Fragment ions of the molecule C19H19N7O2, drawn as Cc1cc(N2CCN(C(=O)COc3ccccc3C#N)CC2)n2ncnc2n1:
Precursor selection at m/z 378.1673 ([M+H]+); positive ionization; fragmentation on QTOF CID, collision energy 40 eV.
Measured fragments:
+++, above 30% of base peak | 162.078 [C7H8N5+],175.086 [C10H11N2O+],176.093 [C8H10N5+]
++, 5-30% | 83.073 [C5H9N+],111.068,134.059 [C8H8NO+],148.075 [C9H10NO+],217.121 [C10H13N6+],219.136 [C10H15N6+],229.098 [C13H13N2O2+],378.168 [C19H20N7O2+]
+, below 5% | 68.050 [C4H6N+],150.078 [C6H8N5+],174.078 [C8H8N5+],219.099 [C9H11N6O+]
